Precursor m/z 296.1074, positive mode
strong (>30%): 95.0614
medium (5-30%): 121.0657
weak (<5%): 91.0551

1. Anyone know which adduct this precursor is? [M+H]+
2. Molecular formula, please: C13H17N3O3S
3. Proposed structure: COc1ccc(S(=O)(=O)NC(C)c2ncc[nH]2)c(C)c1
4. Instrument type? Bruker timsTOF Pro 2
5. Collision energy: 40 eV
6. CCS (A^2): 167.6
